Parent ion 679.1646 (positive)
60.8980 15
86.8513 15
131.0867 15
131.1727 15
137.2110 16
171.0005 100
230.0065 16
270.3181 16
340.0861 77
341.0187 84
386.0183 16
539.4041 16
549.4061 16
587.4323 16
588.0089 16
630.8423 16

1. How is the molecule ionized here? [2M+H]+
2. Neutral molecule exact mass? 339.0786
3. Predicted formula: C15H15ClFN3O3
4. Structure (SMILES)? Cc1cc(C(=O)N2CCCC3(C2)NC(=O)NC3=O)c(Cl)cc1F
5. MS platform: Bruker timsTOF Pro 2
6. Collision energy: stepped 20/40/60 eV
7. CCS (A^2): 232.1
